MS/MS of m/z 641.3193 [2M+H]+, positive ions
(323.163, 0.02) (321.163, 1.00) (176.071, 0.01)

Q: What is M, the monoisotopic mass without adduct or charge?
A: 320.1558
Q: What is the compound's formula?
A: C17H24N2O2S
Q: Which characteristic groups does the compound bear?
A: amide; thioether; benzene ring
Q: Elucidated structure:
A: CCC(=O)Nc1cccc(C(=O)N2CCSC(C(C)C)C2)c1
Q: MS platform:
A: Bruker timsTOF Pro 2
Q: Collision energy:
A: 20 eV
Q: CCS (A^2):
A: 239.8
